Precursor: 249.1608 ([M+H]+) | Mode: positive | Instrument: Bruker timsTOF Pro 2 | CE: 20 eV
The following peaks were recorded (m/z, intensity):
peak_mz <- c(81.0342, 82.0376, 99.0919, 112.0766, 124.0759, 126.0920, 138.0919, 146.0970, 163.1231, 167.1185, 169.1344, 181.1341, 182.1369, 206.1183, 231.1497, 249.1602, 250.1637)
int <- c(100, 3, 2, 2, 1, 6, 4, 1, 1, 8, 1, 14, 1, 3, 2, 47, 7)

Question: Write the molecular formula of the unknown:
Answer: C14H20N2O2
Question: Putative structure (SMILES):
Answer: C1CC1C(=O)N1CCCN(Cc2ccco2)CC1
